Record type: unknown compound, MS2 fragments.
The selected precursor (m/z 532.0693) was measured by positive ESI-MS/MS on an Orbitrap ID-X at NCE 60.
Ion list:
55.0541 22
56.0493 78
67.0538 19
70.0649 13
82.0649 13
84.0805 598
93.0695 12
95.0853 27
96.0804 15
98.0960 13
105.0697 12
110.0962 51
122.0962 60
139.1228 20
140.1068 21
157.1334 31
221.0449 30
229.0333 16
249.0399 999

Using [M+H]+, the arithmetic 532.0693 - 1.0073 gives 531.0620 Da for M.
Allowing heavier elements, C21H21F3IN3O2 fits at -2.0 ppm (RDBE 11).
Main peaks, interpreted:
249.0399 C13H6F3NO+, loss of C8H16IN2O
122.0962 C8H12N+, loss of C13H10F3IN2O2
110.0962 C7H12N+, loss of C14H10F3IN2O2
84.0805 C5H10N+, loss of C16H12F3IN2O2; tetrahydropyridinium (piperidine type)
56.0493 C3H6N+, loss of C18H16F3IN2O2
Fragmentation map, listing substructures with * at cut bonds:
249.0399 *C(=O)c1ccc(F)c(F)c1Nc1ccc(*)cc1F
84.0805 *C1CCCCN1
56.0493 *CCCN*
The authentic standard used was Cobimetinib, C21H21F3IN3O2, SMILES O=C(c1ccc(F)c(F)c1Nc1ccc(I)cc1F)N1CC(O)(C2CCCCN2)C1.
